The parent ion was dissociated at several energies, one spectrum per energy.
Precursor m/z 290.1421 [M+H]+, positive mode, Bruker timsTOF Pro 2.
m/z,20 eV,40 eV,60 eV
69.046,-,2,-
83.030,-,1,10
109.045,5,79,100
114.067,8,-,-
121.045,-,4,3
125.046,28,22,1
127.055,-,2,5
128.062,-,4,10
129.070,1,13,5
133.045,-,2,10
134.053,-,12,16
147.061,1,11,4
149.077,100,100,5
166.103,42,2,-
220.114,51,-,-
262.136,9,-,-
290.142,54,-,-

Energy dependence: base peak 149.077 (C10H10F+) at low CE -> 109.045 (C7H6F+) at high CE.
{"fragments": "220.114 C13H15FNO+, 166.103 C10H13FN+, 149.077 C10H10F+, 147.061 C10H8F+, 134.053 C9H7F+, 133.045 C9H6F+, 125.046 C4H5N4O+, 109.045 C7H6F+", "formula": "C14H16FN5O", "smiles": "n1nc(CCC(=O)N2CCCC2c2cccc(F)c2)n[nH]1", "name": "1-[2-(3-fluorophenyl)pyrrolidin-1-yl]-3-(2H-1,2,3,4-tetrazol-5-yl)propan-1-one"}
